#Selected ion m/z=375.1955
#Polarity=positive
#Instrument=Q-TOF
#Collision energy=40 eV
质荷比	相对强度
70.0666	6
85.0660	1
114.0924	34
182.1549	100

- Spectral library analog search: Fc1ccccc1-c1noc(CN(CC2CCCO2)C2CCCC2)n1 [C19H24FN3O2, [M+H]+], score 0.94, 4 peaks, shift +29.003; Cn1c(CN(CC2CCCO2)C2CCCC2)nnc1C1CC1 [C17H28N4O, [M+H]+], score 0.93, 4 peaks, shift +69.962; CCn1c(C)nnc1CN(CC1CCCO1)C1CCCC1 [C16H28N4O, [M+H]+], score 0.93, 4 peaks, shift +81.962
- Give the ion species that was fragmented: [M+H]+
- Candidate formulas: C20H27ClN4O (+2.4 ppm), C15H32F2N2O2S2 (+2.4 ppm), C13H29F2N4O4P (-3.3 ppm), C14H28F2N2O7 (+4.7 ppm); 72 CHNOPSFCl formulas within 10 ppm
- Give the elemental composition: C20H27ClN4O
- DBE: 9
- Substructures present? tertiary amine; benzene ring; aryl chloride
- In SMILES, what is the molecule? Cn1c(CN(CC2CCCO2)C2CCCC2)nnc1-c1ccc(Cl)cc1
- Proper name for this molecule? N-{[5-(4-chlorophenyl)-4-methyl-4H-1,2,4-triazol-3-yl]methyl}-N-[(oxolan-2-yl)methyl]cyclopentanamine
